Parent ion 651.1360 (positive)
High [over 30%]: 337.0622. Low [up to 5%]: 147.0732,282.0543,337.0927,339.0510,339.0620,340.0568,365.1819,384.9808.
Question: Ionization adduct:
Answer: [2M+Na]+
Question: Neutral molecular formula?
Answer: C16H14N2O3S
Question: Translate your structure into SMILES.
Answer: O=C(c1csc(-c2cc3ccccc3o2)n1)N1CCOCC1
Question: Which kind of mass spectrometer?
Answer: Bruker timsTOF Pro 2
Question: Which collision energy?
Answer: 60 eV
Question: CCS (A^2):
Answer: 240.5
